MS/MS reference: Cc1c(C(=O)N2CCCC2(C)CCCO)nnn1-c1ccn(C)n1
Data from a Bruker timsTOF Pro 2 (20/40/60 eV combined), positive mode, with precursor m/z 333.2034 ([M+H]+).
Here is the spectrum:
109.0769 (30), 122.0721 (33), 134.0721 (34), 136.0879 (41), 162.0668 (71), 164.0827 (100), 305.1976 (73), 333.2028 (55, C16H25N6O2+)
CCS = 183.1
